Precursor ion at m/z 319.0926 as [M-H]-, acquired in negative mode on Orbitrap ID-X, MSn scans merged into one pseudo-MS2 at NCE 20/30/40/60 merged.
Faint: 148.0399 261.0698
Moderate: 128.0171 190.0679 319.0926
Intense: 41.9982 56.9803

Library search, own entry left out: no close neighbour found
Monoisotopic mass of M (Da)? 320.1006
Formulas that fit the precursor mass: C9H17FN8S2 (-0.9 ppm), C11H20F4N2S2 (-1.6 ppm), C13H18F2N2O3S (-2.3 ppm); 31 CHNOPSFCl formulas within 5 ppm
Provide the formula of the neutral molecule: C13H18F2N2O3S
Major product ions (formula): 261.0698 C13H13N2O2S-, 128.0171 C5H6NOS-, 41.9982 CNO-
Putative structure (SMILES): COCc1ncc(C(=O)NCC2(O)CCC(F)(F)CC2)s1
